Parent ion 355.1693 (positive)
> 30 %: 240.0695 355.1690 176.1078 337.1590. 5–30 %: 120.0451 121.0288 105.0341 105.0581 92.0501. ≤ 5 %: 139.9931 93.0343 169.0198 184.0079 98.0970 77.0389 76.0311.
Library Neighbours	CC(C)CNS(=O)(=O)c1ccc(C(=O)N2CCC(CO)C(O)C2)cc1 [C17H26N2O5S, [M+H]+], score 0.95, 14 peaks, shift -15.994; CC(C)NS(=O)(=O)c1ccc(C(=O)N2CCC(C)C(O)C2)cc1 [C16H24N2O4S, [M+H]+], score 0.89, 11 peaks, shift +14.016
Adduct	[M+H]+
Candidate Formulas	C10H26N8O2S2 (0.0 ppm), C17H26N2O4S (+2.0 ppm), C13H22N8O2S (+9.5 ppm), C13H28FN4O2PS (-9.7 ppm); 61 CHNOPSFCl formulas within 10 ppm
Formula	C17H26N2O4S
Diagnostic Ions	105.0341 = benzoyl
Smiles	CC(C)CNS(=O)(=O)c1ccc(C(=O)N2CCC(C)C(O)C2)cc1
Instrument	Bruker timsTOF Pro 2
Collision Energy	stepped 20/40/60 eV
Ccs	191.3
